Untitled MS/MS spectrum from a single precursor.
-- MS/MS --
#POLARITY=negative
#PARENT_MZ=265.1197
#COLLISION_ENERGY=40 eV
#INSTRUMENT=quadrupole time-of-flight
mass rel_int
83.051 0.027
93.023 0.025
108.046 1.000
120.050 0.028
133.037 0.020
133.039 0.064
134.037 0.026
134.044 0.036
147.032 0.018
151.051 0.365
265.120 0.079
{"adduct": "[M-H]-", "precursor_ion": "C13H17N2O4-", "formula": "C13H18N2O4", "rdbe": "6", "groups": "amide; phenol; alcohol; pyridine", "smiles": "c1(C)cnc(C(=O)NC2(CCO)CCOC2)c(O)c1"}
